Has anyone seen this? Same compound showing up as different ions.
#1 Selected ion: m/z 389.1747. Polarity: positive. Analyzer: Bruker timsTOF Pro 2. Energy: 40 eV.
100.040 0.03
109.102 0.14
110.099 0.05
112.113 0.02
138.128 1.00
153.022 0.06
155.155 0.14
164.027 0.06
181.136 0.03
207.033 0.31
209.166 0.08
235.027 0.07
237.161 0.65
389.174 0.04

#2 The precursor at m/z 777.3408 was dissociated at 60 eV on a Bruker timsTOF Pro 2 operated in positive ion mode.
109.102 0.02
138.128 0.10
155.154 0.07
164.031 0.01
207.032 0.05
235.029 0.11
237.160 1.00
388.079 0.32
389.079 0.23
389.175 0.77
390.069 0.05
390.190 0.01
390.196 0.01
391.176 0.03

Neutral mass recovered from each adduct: 388.1674 from 389.1747 as [M+H]+, 388.1668 from 777.3408 as [2M+H]+.
Q: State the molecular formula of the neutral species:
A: C20H25ClN4O2
Q: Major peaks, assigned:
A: from the [M+H]+ precursor, 209.166 C12H21N2O+, 207.033 C10H8ClN2O+, 155.155 C9H19N2+, 138.128 C9H16N+, 109.102 C8H13+
Q: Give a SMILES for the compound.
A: O=C(CCc1nc(-c2ccc(Cl)cc2)no1)N1CCC2(CCNCC2)CC1
